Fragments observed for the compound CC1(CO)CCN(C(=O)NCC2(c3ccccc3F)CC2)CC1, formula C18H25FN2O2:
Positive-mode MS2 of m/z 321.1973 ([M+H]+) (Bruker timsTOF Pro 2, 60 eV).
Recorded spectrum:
- (67.0547, 9) C5H7+
- (70.0653, 14) C4H8N+
- (83.0859, 14) C6H11+
- (95.0859, 9) C7H11+
- (96.0813, 26) C6H10N+
- (101.0387, 17) C8H5+
- (109.0453, 100) C7H6F+
- (112.1126, 17) C7H14N+
- (121.0452, 14) C8H6F+
- (130.1229, 14) C7H16NO+
- (133.0446, 10) C9H6F+
- (134.0522, 18) C9H7F+
